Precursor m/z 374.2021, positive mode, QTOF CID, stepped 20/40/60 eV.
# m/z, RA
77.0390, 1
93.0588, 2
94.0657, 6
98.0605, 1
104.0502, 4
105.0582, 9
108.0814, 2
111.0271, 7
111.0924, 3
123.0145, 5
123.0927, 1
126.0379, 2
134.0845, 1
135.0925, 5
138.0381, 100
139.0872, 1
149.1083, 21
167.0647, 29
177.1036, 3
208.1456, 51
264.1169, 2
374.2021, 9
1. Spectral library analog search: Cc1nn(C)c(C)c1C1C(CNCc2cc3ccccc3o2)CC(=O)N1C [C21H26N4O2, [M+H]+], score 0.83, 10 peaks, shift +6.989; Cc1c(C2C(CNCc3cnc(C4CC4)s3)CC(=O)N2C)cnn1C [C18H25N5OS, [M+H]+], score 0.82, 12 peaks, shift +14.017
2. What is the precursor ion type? [M+H]+
3. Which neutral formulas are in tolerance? C14H30F2N3O4P (+1.7 ppm), C19H27N5OS (+3.2 ppm), C17H29FN3O3P (+4.7 ppm); 52 CHNOPSFCl formulas within 10 ppm
4. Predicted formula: C19H27N5OS
5. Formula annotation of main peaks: 208.1456 C11H18N3O+; 167.0647 C8H11N2S+; 149.1083 C9H13N2+; 138.0381 C7H8NS+; 105.0582 C7H7N+
6. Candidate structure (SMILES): n1(C)nc(C)c(C2C(CNCc3cnc(C4CC4)s3)CC(=O)N2C)c1C
